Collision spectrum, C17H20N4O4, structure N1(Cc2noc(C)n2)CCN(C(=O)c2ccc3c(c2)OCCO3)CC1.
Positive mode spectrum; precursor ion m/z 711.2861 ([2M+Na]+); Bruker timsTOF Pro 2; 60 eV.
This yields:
mz	INTENSITY (%)	Annotation
163.039	100	C9H7O3+
261.125	25
262.120	5
325.127	5	C15H18N4NaO3+
